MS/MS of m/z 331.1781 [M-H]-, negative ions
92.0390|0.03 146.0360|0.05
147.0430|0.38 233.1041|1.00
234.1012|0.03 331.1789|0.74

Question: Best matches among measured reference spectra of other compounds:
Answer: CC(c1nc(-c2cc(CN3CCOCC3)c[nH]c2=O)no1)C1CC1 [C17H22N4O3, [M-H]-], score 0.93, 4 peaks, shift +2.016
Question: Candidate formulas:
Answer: C17H24N4O3 (+1.6 ppm), C12H25ClN8O (+4.2 ppm), C16H28O7 (+5.6 ppm); 25 CHNOPSFCl formulas within 10 ppm
Question: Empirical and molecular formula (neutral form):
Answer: C17H24N4O3
Question: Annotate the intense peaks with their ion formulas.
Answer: 233.1041 C11H13N4O2-, 146.0360 C7H4N3O-, 92.0390 C5H4N2-
Question: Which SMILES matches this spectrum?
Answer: CCC(C)Cc1nc(-c2cc(CN3CCOCC3)c[nH]c2=O)no1
Question: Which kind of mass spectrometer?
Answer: Bruker timsTOF Pro 2
Question: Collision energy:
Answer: stepped 20/40/60 eV
Question: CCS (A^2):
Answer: 191.8
